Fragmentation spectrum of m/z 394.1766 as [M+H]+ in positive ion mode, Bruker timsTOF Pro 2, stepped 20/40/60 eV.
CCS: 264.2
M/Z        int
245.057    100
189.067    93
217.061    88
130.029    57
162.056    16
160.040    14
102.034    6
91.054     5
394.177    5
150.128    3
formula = C22H23N3O4
smiles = CC(CCc1ccccc1)NC(=O)Cn1nc(C(=O)OC)c2ccccc2c1=O
